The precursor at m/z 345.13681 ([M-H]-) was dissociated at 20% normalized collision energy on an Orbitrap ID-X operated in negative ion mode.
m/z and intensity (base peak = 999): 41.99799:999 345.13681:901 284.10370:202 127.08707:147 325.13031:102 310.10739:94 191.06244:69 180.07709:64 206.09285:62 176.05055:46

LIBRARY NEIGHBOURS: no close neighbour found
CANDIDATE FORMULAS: C17H19FN4O3 (-0.1 ppm), C17H27FO2S2 (+1.3 ppm), C12H22F4N4OS (-2.8 ppm), C20H26OS2 (+4.6 ppm); 38 CHNOPSFCl formulas within 5 ppm
FORMULA: C17H19FN4O3
PRECURSOR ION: C17H18FN4O3-
DIAGNOSTIC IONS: 41.99799 = cyanate
SMILES: c1(NC(=O)N2CC(=O)N(C)C(C)C2)noc(-c2ccccc2F)c1C
